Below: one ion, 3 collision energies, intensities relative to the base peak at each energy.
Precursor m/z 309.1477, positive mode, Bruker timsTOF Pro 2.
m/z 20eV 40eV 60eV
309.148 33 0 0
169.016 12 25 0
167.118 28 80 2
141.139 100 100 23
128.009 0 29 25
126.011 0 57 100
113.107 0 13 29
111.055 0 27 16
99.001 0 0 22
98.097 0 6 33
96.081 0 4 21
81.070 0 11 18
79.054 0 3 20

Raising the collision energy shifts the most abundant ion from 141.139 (C8H17N2+) to 126.011 (C6H5ClN+).
1. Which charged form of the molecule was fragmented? [M+H]+
2. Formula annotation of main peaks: 169.016 C7H6ClN2O+; 167.118 C9H15N2O+; 141.139 C8H17N2+; 126.011 C6H5ClN+; 113.107 C6H13N2+; 111.055 C5H7N2O+; 98.097 C6H12N+; 96.081 C6H10N+
3. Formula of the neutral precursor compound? C15H21ClN4O
4. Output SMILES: CN1C2CCC1CN(C(=O)NCc1ccc(Cl)cn1)CC2
